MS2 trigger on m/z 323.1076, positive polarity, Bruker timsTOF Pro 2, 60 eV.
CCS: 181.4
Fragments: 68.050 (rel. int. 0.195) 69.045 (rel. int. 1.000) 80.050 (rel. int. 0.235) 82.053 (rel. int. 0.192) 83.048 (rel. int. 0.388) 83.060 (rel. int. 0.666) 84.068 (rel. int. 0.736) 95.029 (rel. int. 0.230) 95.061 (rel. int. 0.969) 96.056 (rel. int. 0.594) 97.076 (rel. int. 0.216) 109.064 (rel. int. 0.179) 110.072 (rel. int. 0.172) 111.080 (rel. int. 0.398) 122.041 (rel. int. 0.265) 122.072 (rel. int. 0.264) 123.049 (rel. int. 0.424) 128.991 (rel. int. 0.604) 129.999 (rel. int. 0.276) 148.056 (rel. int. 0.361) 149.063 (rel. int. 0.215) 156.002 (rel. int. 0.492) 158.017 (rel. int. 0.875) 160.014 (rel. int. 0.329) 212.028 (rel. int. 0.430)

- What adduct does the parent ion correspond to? [M+H]+
- Neutral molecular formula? C15H16ClFN4O
- Write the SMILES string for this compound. CCn1cc(NC2CCN(c3ccc(F)c(Cl)c3)C2=O)cn1
